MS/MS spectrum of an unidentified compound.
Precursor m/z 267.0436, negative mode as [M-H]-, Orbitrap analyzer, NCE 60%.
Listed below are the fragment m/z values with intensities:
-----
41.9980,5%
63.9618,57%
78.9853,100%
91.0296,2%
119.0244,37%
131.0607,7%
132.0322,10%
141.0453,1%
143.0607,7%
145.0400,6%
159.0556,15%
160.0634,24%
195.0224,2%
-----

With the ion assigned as [M-H]-, the free molecule has mass 267.0436 + 1.0073 = 268.0509.
Q: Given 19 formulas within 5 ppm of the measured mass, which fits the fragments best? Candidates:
C6H13ClN6O2S -0.2 ppm, 61%
C6H12F4N2O3S +1.5 ppm, 59%
C11H12N2O4S -3.4 ppm, 100%
m/z 160.0634 fits C11H12N2O4S (as C9H8N2O-) and rules out C6H13ClN6O2S.
The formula C11H12N2O4S best accounts for the observed fragments, at -3.4 ppm and RDBE 7.
So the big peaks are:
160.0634 C9H8N2O-, loss of C2H3O3S
159.0556 C9H7N2O-, loss of C2H4O3S
143.0607 C9H7N2-, loss of C2H4O4S
131.0607 C8H7N2-, loss of C3H4O4S
78.9853 CH3O2S-, loss of C10H8N2O2
63.9618 O2S-, loss of C11H11N2O2
The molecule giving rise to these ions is CS(=O)(=O)c1ncc(C#CCCCC(=O)O)cn1 (C11H12N2O4S).
